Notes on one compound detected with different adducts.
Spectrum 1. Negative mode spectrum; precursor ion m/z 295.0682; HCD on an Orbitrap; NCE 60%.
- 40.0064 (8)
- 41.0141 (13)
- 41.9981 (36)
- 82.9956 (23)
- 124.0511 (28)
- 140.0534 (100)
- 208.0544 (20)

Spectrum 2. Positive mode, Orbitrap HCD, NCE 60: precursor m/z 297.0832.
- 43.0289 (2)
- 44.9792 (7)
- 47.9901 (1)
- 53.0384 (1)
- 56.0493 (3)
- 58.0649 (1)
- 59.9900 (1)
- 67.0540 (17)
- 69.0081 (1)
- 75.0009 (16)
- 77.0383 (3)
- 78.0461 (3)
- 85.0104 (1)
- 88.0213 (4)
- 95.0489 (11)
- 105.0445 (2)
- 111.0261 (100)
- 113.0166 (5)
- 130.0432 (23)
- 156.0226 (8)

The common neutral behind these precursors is 296.0755 from 295.0682 as [M-H]-, 296.0759 from 297.0832 as [M+H]+.
State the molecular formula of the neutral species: C12H16N4OS2
Which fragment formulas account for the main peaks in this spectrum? from the [M+H]+ precursor, 156.0226 C5H6N3OS+; 130.0432 C4H8N3S+; 113.0166 C4H5N2S+; 111.0261 C6H7S+
Structure, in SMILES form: CCc1nnc(NC(=O)N(C)C(C)c2cccs2)s1
